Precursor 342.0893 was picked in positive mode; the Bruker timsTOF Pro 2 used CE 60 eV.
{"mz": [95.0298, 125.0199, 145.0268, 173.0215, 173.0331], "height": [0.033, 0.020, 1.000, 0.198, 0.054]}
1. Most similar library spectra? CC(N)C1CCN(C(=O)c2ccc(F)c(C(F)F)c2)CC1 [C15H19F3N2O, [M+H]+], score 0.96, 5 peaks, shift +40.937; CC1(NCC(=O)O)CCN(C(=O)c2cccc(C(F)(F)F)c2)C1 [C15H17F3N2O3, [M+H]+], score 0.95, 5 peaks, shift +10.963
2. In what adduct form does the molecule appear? [M+H]+
3. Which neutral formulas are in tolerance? C15H14F3N3OS (+3.1 ppm), C13H16F4NO3P (+4.8 ppm), C16H15F3NO2P (+8.1 ppm); 90 CHNOPSFCl formulas within 10 ppm
4. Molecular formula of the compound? C15H14F3N3OS
5. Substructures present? amide; benzene ring; piperazine; thiazole; trifluoromethyl
6. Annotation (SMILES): O=C(c1cccc(C(F)(F)F)c1)N1CCN(c2nccs2)CC1
